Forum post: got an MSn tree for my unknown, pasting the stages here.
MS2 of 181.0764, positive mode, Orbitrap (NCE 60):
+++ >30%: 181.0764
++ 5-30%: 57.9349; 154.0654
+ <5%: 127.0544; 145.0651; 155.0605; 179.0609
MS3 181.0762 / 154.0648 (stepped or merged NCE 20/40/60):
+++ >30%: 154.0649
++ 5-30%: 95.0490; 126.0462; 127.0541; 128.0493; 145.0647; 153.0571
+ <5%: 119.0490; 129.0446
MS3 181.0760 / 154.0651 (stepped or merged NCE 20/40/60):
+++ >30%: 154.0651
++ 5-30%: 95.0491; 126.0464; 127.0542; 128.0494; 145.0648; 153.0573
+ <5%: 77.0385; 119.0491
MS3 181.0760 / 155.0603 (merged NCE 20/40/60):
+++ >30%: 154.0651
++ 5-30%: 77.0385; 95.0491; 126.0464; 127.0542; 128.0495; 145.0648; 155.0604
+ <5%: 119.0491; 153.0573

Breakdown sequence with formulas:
C12H9N2+, minus CHN gives C11H8N+
C12H9N2+, minus CHN gives C11H8N+
C12H9N2+, minus C2H2 gives C10H7N2+
adduct: [M+H]+
formula: C12H8N2
class: Organoheterocyclic compounds / Phenanthrolines
smiles: c1cnc2c(c1)ccc1cccnc12
name: 1,10-phenanthroline
